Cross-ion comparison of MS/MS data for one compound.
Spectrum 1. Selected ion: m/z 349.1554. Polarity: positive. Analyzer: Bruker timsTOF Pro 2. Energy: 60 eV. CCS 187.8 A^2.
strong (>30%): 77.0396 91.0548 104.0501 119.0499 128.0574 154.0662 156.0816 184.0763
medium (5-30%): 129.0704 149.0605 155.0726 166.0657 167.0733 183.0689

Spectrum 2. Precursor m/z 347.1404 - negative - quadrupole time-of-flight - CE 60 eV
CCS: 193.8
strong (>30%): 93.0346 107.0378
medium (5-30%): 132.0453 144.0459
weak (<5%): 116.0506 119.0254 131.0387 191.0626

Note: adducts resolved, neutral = 348.1481 from 349.1554 as [M+H]+, 348.1477 from 347.1404 as [M-H]-.
{"formula": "C21H20N2O3", "fragments": "from the [M+H]+ precursor, 156.0816 C11H10N+; 119.0499 C8H7O+; 104.0501 C7H6N+; 91.0548 C7H7+; 77.0396 C6H5+", "smiles": "c1cc(CNC(=O)c2ccccc2COC)cnc1Oc1ccccc1"}
